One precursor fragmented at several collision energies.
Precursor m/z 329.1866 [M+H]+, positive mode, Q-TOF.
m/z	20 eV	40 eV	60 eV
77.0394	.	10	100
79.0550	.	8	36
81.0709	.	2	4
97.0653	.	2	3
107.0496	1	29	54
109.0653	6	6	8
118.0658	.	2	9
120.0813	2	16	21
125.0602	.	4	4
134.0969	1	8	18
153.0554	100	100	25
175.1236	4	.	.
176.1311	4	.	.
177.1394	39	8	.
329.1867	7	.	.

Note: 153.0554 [C8H9O3+] is the top peak at low CE, replaced by 77.0394 [C6H5+] once the energy is high.
Fragments	177.1394 C11H17N2+, 153.0554 C8H9O3+, 134.0969 C9H12N+, 120.0813 C8H10N+, 107.0496 C7H7O+, 79.0550 C6H7+, 77.0394 C6H5+
Formula	C19H24N2O3
Smiles	Cc1cc(C(C)N2CCN(c3ccccc3)C(C)C2)oc1C(=O)O
